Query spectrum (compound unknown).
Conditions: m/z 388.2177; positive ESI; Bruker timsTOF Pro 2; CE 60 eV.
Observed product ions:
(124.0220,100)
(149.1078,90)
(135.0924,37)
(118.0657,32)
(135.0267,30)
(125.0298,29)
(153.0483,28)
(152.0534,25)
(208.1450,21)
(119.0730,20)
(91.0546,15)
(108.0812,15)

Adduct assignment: [M+H]+
Which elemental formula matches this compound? C20H29N5OS
Resolved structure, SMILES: Cc1nn(C)c(C)c1C1C(CNCc2cnc(C3CCC3)s2)CC(=O)N1C
